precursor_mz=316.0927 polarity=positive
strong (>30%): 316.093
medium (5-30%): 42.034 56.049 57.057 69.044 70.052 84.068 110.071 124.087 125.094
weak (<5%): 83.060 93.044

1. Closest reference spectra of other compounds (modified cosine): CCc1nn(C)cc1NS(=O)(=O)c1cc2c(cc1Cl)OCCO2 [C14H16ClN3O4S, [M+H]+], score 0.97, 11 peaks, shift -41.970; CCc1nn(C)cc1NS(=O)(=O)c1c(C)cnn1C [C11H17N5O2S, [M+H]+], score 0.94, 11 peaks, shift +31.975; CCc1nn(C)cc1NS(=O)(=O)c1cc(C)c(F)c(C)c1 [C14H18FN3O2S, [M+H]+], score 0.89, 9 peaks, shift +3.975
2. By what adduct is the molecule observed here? [M+H]+
3. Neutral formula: C13H15F2N3O2S
4. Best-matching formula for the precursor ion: C13H16F2N3O2S+
5. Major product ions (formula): 125.094 C6H11N3+; 124.087 C6H10N3+; 110.071 C5H8N3+; 83.060 C4H7N2+
6. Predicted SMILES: CCc1nn(C)cc1NS(=O)(=O)c1cc(C)c(F)cc1F
7. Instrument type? Orbitrap ID-X
8. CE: stepped or merged NCE 15/20/45/60
